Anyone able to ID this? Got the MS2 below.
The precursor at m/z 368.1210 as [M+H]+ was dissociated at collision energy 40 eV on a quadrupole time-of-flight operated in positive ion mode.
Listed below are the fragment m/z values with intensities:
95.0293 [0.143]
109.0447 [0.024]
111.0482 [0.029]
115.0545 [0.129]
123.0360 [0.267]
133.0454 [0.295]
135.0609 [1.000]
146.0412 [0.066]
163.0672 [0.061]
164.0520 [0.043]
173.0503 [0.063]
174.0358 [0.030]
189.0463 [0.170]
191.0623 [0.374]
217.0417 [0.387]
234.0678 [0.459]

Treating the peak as [M+H]+ leaves a neutral of 368.1210 - 1.0073 = 367.1137 Da.
Formula: C20H15F2N3O2, +1.3 ppm, RDBE 14 (one of 109 candidates at 10 ppm).
Candidate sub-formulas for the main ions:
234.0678 C11H9FN3O2+, loss of C9H7F
217.0417 C11H6FN2O2+, loss of C9H10FN
189.0463 C10H6FN2O+, loss of C10H10FNO
135.0609 C9H8F+, loss of C11H8FN3O2
95.0293 C6H4F+, loss of C14H12FN3O2
Bond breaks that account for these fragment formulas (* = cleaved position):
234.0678 *NC(=O)c1ccc(=O)n(-c2ccc(F)cc2)n1
217.0417 *C(=O)c1ccc(=O)n(-c2ccc(F)cc2)n1
189.0463 *c1ccc(=O)n(-c2ccc(F)cc2)n1
135.0609 *C1CCc2cc(F)ccc21
Our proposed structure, O=C(NC1CCc2cc(F)ccc21)c1ccc(=O)n(-c2ccc(F)cc2)n1, matches the formula C20H15F2N3O2.
